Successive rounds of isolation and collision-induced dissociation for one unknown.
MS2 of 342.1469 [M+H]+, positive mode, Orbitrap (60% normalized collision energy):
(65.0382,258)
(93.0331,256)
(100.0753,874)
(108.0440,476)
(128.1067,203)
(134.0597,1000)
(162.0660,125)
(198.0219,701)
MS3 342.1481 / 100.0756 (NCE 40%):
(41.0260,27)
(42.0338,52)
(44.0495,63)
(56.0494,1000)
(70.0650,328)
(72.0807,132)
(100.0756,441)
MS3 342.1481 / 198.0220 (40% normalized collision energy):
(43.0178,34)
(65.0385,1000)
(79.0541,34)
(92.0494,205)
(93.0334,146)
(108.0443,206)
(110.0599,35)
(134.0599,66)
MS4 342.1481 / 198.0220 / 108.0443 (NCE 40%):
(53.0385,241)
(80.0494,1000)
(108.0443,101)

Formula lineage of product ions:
C15H24N3O4S+, minus C10H14N2O3S gives C5H10NO+
C15H24N3O4S+, minus C7H16N2O gives C8H8NO3S+
{"formula": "C15H23N3O4S", "smiles": "CC(=O)Nc1ccc(S(=O)(=O)NCCCN2CCOCC2)cc1"}
